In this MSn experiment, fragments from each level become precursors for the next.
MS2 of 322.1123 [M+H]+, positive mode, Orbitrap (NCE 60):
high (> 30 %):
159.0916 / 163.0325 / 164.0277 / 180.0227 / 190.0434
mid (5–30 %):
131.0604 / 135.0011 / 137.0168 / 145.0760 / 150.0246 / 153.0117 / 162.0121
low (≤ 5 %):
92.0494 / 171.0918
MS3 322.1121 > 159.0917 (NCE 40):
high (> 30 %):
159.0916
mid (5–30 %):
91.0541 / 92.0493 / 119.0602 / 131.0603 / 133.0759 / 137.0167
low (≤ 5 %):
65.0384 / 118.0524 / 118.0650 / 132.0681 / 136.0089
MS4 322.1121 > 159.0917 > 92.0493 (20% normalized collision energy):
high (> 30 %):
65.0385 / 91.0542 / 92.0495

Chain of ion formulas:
C17H16N5S+ -(C7H5N3S)-> C10H11N2+
What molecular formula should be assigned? C17H15N5S. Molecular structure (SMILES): Cc1nc2ccccc2n1C1CN(c2nc3cnccc3s2)C1.
